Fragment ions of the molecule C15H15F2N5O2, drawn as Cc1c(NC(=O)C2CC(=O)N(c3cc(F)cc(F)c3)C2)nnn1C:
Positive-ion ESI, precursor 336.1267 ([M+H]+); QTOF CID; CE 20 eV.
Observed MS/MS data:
**dominant, 30-100%** 195.088 [C8H11N4O2+]	336.128 [C15H16F2N5O2+]
**intermediate, 5-30%** 167.093 [C7H11N4O+]	207.088 [C9H11N4O2+]	318.117 [C15H14F2N5O+]
**minor, 0-5%** 113.071	113.083 [C4H9N4+]	125.072	142.047 [C7H6F2N+]	167.082	196.058 [C10H8F2NO+]
